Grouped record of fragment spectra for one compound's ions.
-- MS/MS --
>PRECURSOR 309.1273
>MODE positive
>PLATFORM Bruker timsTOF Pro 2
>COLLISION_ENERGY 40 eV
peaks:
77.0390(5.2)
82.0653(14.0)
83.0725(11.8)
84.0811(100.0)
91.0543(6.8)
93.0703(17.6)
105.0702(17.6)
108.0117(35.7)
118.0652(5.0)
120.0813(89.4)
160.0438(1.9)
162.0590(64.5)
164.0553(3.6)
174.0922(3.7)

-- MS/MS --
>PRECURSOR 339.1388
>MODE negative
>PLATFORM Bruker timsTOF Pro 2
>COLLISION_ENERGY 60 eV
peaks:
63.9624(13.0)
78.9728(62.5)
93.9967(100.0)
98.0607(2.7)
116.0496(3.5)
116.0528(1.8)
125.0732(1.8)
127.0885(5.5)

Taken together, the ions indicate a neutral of 340.1462 from 309.1273 as [M+H-CH3OH]+, 340.1461 from 339.1388 as [M-H]-.
Predicted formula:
C16H24N2O4S
Note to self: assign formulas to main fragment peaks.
from the [M-H]- precursor, 127.0885 C6H11N2O-, 116.0496 C8H6N-, 93.9967 CH4NO2S-, 78.9728 HNO2S-, 63.9624 O2S-
Inferred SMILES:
COCc1ccccc1CNC(=O)C1CCN(S(C)(=O)=O)CC1
